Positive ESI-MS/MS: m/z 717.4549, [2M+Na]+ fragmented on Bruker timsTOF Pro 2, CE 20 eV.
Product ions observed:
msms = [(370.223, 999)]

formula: C18H29N5O2
